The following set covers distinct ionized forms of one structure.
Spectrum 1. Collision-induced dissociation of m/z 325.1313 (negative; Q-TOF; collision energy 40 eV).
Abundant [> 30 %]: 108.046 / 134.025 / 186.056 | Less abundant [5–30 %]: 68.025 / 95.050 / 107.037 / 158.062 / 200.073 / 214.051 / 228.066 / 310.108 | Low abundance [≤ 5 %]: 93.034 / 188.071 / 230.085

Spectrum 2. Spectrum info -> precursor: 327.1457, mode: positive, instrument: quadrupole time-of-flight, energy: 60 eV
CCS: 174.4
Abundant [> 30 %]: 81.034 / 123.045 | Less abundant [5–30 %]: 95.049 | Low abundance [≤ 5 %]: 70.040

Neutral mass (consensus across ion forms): 326.1386 from 325.1313 as [M-H]-, 326.1384 from 327.1457 as [M+H]+
formula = C17H18N4O3
fragments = from the [M-H]- precursor, 228.066 C13H10NO3-; 214.051 C12H8NO3-; 186.056 C11H8NO2-; 134.025 C7H4NO2-; 108.046 C6H6NO-
smiles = n1cncn1CCOc1cccc(NC(=O)c2cc(C)oc2C)c1
